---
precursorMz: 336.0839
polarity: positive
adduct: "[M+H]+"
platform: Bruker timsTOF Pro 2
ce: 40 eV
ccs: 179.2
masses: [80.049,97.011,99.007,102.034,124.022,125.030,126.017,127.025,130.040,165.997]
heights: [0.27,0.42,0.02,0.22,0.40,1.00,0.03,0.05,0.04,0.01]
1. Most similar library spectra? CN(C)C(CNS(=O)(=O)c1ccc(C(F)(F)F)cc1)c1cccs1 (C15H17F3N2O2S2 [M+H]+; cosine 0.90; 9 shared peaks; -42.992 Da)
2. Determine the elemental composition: C15H17N3O2S2
3. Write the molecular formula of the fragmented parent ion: C15H18N3O2S2+
4. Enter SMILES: CN(C)C(CNS(=O)(=O)c1ccc(C#N)cc1)c1cccs1
5. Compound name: 4-cyano-N-[2-(dimethylamino)-2-(thiophen-2-yl)ethyl]benzene-1-sulfonamide
